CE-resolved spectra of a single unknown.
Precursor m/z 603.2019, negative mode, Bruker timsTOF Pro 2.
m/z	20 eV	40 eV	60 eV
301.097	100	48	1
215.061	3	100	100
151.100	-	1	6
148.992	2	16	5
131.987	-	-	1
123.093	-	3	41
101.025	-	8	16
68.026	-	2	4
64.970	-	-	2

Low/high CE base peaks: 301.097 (C11H17N4O4S-) / 215.061 (C7H11N4O2S-).
1. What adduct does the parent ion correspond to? [2M-H]-
2. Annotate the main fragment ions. 301.097 C11H17N4O4S-, 215.061 C7H11N4O2S-, 148.992 C4H5O4S-, 123.093 C7H11N2-
3. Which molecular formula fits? C11H18N4O4S
4. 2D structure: C1C(n2ccnn2)CCCN1S(=O)(=O)CCCC(=O)O
